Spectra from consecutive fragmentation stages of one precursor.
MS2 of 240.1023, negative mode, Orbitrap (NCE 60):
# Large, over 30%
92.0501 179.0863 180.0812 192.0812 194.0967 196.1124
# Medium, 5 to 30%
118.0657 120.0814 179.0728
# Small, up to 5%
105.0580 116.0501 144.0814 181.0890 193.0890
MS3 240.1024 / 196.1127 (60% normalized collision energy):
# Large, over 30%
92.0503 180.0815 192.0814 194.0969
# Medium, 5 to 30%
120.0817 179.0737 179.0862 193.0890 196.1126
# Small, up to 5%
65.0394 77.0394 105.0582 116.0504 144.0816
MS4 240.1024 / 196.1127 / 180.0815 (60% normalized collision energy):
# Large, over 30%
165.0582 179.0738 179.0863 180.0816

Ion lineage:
C15H14NO2-, minus CO2 gives C14H14N-, minus CH4 gives C13H10N-
Adduct	[M-H]-
Formula	C15H15NO2
Smiles	Cc1cccc(Nc2ccccc2C(=O)O)c1C
Name	mefenamic acid
